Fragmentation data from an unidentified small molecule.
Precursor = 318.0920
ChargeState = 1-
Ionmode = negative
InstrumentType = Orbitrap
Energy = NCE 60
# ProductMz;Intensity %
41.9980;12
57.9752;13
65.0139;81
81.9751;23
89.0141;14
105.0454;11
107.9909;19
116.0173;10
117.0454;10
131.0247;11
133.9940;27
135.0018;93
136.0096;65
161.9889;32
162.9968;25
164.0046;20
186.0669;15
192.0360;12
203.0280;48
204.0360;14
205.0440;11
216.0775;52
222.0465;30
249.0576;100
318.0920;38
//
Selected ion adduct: [M-H]-. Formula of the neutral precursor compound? C15H17N3O3S. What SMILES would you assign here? Cc1c(C(=O)N2CCOCC2)sc(NC(=O)C2CC2)c1C#N. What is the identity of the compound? N-[3-cyano-4-methyl-5-(morpholin-4-ylcarbonyl)thien-2-yl]cyclopropanecarboxamide.
